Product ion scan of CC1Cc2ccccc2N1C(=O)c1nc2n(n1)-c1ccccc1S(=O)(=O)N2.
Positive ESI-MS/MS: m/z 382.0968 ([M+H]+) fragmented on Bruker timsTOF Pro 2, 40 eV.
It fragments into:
'249.0087' '100', '223.0290' '19', '185.0469' '37', '169.0770' '13', '160.0769' '62', '157.0521' '16', '132.0821' '14', '132.0568' '21'
